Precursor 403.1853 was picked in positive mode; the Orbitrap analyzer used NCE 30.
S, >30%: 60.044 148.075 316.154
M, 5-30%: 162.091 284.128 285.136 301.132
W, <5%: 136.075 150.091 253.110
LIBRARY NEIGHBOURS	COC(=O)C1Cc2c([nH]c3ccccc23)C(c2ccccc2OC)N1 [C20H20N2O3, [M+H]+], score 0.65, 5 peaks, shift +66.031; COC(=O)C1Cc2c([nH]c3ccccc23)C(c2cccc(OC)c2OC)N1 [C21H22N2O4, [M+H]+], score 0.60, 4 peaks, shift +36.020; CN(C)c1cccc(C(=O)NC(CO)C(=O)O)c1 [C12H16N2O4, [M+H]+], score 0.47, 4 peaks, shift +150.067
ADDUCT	[M+H]+
FORMULA	C21H26N2O6
FRAGMENTS	316.154 C18H22NO4+, 285.136 C17H19NO3+, 284.128 C17H18NO3+, 148.075 C9H10NO+, 60.044 C2H6NO+
SMILES	O(C)c1cc(C=Cc2ccc(OC)c(NC(=O)C(N)CO)c2)cc(OC)c1OC
NAME	Ombrabulin
